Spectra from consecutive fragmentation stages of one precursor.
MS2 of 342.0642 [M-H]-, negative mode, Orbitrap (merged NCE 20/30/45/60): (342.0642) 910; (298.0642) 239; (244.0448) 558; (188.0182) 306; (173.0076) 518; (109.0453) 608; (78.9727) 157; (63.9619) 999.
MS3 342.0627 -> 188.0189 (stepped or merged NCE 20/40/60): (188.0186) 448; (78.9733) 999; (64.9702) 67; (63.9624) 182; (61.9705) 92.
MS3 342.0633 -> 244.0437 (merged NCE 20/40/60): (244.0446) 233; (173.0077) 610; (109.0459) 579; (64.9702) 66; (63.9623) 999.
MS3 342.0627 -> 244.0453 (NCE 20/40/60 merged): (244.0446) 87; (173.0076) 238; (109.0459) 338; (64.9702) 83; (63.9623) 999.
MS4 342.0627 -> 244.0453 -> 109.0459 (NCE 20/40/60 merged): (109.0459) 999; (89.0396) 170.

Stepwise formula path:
C15H17FNO3S2- -(C8H10OS)-> C7H7FNO2S-
C15H17FNO3S2- -(C5H6S)-> C10H11FNO3S- -(C3H5NO3S)-> C7H6F-
formula: C15H18FNO3S2
smiles: CC(O)(CNS(=O)(=O)Cc1cccc(F)c1)Cc1ccsc1
